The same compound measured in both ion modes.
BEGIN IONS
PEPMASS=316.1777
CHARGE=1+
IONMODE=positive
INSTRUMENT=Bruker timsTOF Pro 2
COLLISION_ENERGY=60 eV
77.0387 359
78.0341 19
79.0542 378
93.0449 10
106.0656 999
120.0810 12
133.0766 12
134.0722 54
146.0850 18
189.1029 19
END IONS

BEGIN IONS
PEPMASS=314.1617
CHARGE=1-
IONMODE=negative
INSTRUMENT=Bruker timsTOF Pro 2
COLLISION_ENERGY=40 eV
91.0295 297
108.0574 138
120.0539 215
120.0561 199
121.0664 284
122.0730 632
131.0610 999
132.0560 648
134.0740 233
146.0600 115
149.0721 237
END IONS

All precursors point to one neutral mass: 315.1704 from 316.1777 as [M+H]+; 315.1690 from 314.1617 as [M-H]-.
Formula	C16H21N5O2
Fragments	from the [M-H]- precursor, 149.0721 C8H9N2O-, 132.0560 C7H6N3-, 131.0610 C8H7N2-, 122.0730 C6H8N3-, 91.0295 C5H3N2-
Smiles	COC1CC(c2nc(C)n[nH]2)N(C(=O)c2cc(C)c(C)cn2)C1
